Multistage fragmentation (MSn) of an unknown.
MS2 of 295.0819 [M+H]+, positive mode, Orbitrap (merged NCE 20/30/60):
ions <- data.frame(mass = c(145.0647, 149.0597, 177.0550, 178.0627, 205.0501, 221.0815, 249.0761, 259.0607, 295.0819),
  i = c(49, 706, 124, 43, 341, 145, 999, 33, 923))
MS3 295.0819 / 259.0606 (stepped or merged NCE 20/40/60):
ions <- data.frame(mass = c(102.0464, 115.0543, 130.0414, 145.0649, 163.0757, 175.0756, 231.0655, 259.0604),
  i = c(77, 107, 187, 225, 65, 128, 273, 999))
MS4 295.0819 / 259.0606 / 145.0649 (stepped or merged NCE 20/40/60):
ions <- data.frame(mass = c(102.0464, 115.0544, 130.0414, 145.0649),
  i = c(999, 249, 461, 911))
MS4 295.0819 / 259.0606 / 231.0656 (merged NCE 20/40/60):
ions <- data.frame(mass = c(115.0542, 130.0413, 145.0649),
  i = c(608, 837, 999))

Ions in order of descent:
C14H15O7+, minus H4O2 gives C14H11O5+, minus C4H2O4 gives C10H9O+
C14H15O7+, minus H4O2 gives C14H11O5+, minus CO gives C13H11O4+
Q: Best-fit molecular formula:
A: C14H14O7
Q: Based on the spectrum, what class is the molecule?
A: Isocoumarins and derivatives
Q: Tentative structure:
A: COc1cc(OC)c2c(=O)oc(CC(O)C(=O)O)cc2c1
